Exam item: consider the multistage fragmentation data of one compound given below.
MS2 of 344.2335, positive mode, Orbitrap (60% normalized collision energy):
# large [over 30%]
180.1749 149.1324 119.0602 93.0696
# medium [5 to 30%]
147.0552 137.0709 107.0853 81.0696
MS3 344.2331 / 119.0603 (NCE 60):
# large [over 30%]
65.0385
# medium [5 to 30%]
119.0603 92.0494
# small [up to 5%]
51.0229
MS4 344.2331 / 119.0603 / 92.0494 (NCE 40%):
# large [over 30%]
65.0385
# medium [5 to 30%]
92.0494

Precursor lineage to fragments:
C20H30N3O2+, minus C13H23NO2 gives C7H7N2+, minus CHN gives C6H6N+
adduct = [M+H]+
formula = C20H29N3O2
smiles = CN(CC12CC3CC(CC(C3)C1)C2)C(=O)c1cn[nH]c1C1CCOC1
